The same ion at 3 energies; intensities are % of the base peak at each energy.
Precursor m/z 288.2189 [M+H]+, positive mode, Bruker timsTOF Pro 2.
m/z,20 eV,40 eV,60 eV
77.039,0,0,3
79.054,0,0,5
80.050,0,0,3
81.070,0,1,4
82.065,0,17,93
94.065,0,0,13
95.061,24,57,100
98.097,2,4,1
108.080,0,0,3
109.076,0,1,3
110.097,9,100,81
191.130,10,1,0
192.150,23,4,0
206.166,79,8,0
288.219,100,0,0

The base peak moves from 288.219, C16H26N5+, at the lowest energy to 95.061, C5H7N2+, at the highest.
Fragments	206.166 C12H20N3+, 192.150 C11H18N3+, 110.097 C7H12N+, 95.061 C5H7N2+, 94.065 C6H8N+, 82.065 C5H8N+
Formula	C16H25N5
Smiles	C1CCCC(Cn2nc(C)cc2C)N1Cc1nccn1C
